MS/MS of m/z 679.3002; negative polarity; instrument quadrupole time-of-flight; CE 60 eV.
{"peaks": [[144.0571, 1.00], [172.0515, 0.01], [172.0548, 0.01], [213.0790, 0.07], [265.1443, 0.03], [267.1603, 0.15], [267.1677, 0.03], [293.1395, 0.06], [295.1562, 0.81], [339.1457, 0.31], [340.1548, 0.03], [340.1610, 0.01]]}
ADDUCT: [2M-H]-
FORMULA: C18H20N4O3
PRECURSOR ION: C36H39N8O6-
FRAGMENTS: 339.1457 C18H19N4O3-, 295.1562 C17H19N4O-, 213.0790 C11H9N4O-, 144.0571 C8H6N3-
RDBE: 11
GROUPS: carboxylic acid; amide; benzene ring; pyrrolidine
NAME: 1-[4-(1H-1,2,4-triazol-5-yl)benzoyl]-octahydro-1H-indole-2-carboxylic acid
SMILES: O=C(O)C1CC2CCCCC2N1C(=O)c1ccc(-c2ncn[nH]2)cc1
